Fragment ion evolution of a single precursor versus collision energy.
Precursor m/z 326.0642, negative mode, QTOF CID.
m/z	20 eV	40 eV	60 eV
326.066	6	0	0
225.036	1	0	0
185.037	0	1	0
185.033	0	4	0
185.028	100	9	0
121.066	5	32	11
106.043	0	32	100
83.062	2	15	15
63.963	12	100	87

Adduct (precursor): [M-H]-. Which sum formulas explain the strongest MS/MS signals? 185.028 C8H9O3S-, 121.066 C8H9O-, 63.963 O2S-. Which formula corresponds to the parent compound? C13H17N3O3S2. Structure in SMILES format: CCCNc1nnc(S(=O)(=O)Cc2cccc(OC)c2)s1.
